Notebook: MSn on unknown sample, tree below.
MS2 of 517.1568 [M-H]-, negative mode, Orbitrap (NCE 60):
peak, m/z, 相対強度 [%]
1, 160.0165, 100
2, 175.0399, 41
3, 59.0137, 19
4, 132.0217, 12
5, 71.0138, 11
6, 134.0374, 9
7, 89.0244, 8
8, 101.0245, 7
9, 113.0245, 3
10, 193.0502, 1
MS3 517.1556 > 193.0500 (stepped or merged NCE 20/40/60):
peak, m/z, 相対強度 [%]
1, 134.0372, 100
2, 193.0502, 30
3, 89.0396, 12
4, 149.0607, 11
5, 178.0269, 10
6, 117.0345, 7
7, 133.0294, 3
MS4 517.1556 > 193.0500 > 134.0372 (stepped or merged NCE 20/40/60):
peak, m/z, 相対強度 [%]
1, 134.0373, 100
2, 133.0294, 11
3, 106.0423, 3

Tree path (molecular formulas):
C22H29O14- -(C12H20O10)-> C10H9O4- -(C2H3O2)-> C8H6O2-
- Determine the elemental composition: C22H30O14
- Likely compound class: Phenylpropanoids and polyketides > Cinnamic acids and derivatives > Hydroxycinnamic acids and derivatives
- Compound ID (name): Sibiricose A5
- SMILES: COc1cc(C=CC(=O)OC2C(O)C(CO)OC2(CO)OC2OC(CO)C(O)C(O)C2O)ccc1O
